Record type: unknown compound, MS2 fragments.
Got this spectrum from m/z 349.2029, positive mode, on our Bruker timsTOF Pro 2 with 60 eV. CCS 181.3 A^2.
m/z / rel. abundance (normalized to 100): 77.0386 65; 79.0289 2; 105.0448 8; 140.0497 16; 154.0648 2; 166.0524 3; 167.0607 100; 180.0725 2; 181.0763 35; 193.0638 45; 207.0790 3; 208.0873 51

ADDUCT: [M+H]+
NEUTRAL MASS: 348.1950
PRECURSOR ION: C21H25N4O+
FORMULA: C21H24N4O
SMILES: Cc1nn(-c2ccccc2)c2nc(C(=O)N3C(C)CCCC3C)ccc12
